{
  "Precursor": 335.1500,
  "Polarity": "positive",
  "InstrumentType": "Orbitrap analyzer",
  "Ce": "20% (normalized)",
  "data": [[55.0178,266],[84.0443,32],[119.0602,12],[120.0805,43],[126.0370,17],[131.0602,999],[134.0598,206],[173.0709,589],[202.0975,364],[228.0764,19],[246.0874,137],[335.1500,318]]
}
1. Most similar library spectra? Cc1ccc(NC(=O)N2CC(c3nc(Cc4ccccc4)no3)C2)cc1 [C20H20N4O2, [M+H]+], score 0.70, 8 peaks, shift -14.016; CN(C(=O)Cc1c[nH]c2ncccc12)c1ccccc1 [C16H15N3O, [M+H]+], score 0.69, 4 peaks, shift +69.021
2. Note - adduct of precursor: [M+H]+
3. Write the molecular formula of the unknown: C19H18N4O2
4. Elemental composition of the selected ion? C19H19N4O2+
5. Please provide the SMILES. Cc1ccccc1NC(=O)N1CC(c2nc(-c3ccccc3)no2)C1
